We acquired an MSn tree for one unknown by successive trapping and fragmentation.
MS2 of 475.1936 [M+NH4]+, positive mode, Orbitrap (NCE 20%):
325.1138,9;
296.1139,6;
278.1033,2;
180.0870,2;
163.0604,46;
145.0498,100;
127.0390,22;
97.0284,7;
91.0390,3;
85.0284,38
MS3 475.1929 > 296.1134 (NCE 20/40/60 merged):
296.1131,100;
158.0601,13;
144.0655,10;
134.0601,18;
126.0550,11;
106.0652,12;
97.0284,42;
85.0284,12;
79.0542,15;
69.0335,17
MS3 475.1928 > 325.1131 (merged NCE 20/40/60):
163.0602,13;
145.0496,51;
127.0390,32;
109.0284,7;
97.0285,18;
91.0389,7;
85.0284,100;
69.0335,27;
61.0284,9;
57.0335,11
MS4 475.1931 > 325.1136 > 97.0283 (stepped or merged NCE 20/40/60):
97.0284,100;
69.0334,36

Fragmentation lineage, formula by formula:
C20H31N2O11+ -(C6H13NO5)-> C14H18NO6+
C20H31N2O11+ -(C8H10N2O)-> C12H21O10+ -(C7H16O8)-> C5H5O2+
formula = C20H27NO11
smiles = N#CC(OC1OC(COC2OC(CO)C(O)C(O)C2O)C(O)C(O)C1O)c1ccccc1
main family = Rosaceae
